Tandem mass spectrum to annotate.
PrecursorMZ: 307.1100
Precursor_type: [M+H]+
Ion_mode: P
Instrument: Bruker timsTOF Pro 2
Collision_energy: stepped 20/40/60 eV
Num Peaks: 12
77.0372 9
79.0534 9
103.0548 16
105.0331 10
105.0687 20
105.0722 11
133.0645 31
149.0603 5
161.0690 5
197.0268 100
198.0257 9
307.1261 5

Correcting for [M+H]+, the parent compound comes out at 307.1100 - 1.0073 = 306.1027 Da.
Mass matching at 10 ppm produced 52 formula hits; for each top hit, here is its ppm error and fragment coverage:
C9H19N6O2PS -0.2 ppm, 100%
C8H15FN8O2S +1.5 ppm, 100%
C15H18N2O3S -3.6 ppm, 100%
Result: C15H18N2O3S (-3.6 ppm, RDBE 8). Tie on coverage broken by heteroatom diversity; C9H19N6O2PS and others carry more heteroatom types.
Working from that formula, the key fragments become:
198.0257 C11H6N2S+, loss of C4H13O3
197.0268 C9H9O3S+, loss of C6H10N2
133.0645 C9H9O+, loss of C6H10N2O2S
105.0687 C8H9+, loss of C7H10N2O3S
105.0331 C7H5O+, loss of C8H14N2O2S
103.0548 C8H7+, loss of C7H12N2O3S
79.0534 C6H7+, loss of C9H12N2O3S
77.0372 C6H5+, loss of C9H14N2O3S; phenyl
Q: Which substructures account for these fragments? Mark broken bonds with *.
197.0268 *S(=O)(=O)c1ccc2c(c1)CCCO2
133.0645 *c1ccc2c(c1)CCCO2
Solution: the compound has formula C15H18N2O3S and SMILES C1N(S(=O)(=O)c2ccc3c(c2)CCCO3)CCC1(C)C#N.
